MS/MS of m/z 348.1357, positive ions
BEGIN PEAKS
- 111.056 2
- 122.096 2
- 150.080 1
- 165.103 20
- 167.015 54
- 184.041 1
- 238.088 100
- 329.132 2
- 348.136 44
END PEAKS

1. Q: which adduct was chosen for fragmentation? [M+H]+
2. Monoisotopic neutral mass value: 347.1281
3. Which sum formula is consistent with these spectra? C17H18FN3O4
4. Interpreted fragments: 238.088 C12H13FNO3+, 167.015 C8H4FO3+, 165.103 C9H13N2O+
5. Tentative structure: CC(C)C(NC(=O)c1ccc(C(=O)O)cc1F)c1nc(C2CC2)no1
6. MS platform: Bruker timsTOF Pro 2
7. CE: 20 eV
8. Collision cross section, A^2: 182.7
